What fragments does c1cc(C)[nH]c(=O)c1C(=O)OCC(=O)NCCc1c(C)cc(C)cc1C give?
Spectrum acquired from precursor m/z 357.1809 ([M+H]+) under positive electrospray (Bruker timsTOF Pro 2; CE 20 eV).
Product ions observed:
176.0340  18.3 C9H6NO3+
176.0394  2.5
194.0457  100.0 C9H8NO4+
339.1695  50.4 C20H23N2O3+
357.1823  4.5 C20H25N2O4+
Ion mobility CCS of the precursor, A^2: 183.3
